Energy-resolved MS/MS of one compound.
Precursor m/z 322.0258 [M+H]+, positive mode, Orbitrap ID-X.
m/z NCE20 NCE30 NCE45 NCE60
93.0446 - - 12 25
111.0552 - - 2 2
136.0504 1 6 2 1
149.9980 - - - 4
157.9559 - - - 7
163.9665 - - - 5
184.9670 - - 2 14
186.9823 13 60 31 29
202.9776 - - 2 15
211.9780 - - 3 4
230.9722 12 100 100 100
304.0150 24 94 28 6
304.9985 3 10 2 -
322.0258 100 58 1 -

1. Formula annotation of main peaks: 304.9985 C13H7Cl2N4O+, 304.0150 C13H8Cl2N5+, 186.9823 C7H5Cl2N2+, 184.9670 C7H3Cl2N2+, 93.0446 C5H5N2+
2. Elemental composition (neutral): C13H9Cl2N5O
3. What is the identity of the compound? 6,8-dichloro-N'-(2-pyridinyl)imidazo[1,2-a]pyridine-2-carbohydrazide
4. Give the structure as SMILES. O=C(NNc1ccccn1)c1cn2cc(Cl)cc(Cl)c2n1
